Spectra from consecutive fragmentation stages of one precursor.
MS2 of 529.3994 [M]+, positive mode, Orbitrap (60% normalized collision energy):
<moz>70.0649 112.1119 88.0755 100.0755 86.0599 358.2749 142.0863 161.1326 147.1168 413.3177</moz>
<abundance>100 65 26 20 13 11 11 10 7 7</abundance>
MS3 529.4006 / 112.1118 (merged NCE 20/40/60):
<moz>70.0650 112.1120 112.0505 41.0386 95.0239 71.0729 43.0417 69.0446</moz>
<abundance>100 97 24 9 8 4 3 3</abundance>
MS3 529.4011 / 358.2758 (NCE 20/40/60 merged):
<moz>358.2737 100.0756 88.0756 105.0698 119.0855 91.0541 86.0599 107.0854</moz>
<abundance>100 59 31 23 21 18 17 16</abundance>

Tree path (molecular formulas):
C32H53N2O4+, minus C25H39NO4 gives C7H14N+
C32H53N2O4+, minus C9H17NO2 gives C23H36NO2+
FORMULA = C32H53N2O4+
CLASS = Steroid esters
SMILES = C1C(N2CCOCC2)C(O)CC2CCC3C(CCC4(C)C3CC([N+]3(CC=C)CCCC3)C4OC(C)=O)C12C
NAME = Rocuronium
